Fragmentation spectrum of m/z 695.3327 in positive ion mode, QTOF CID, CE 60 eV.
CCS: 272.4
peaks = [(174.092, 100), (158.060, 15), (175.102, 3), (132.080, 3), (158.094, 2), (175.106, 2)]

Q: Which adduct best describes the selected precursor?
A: [2M+H]+
Q: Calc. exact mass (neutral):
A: 347.1634
Q: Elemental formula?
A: C21H21N3O2
Q: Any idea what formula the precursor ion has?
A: C42H43N6O4+
Q: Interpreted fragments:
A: 174.092 C11H12NO+; 158.060 C10H8NO+
Q: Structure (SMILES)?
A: CC(NC(=O)c1cc2ccccc2n1C)c1ccc2c(c1)CCC(=O)N2
